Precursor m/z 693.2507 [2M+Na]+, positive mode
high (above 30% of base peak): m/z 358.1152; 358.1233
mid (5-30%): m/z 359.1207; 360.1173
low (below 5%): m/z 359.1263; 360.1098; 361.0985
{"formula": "C16H21N3O3S", "instrument": "Bruker timsTOF Pro 2", "collision_energy": "20 eV", "ccs": "271.8"}
